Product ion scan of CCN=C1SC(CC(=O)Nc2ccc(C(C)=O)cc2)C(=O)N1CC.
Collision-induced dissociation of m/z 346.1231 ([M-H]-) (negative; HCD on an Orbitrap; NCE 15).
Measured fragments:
131.064 (100), 134.060 (4), 214.050 (14), 248.037 (86), 346.122 (34)
